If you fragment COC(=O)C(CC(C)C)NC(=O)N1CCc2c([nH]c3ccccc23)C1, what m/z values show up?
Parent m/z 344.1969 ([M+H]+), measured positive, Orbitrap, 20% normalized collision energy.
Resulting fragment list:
Mass	I(rel)	ion
144.0801	3	C10H10N+
156.0801	2	C11H10N+
173.1067	8	C11H13N2+
199.0859	100	C12H11N2O+
213.1227	3	C10H17N2O3+
284.1751	18	C17H22N3O+
312.1700	4	C18H22N3O2+
344.1957	4	C19H26N3O3+
